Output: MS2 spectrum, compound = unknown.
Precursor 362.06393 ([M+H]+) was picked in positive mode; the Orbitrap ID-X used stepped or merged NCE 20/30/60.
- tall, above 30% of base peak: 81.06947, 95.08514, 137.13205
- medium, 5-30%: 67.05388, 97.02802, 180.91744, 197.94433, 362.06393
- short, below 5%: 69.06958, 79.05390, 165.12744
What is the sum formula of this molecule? C15H20ClNO3S2. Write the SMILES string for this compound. O=C(NS(=O)(=O)c1sccc1Cl)C1CCC2CCCCC2C1.
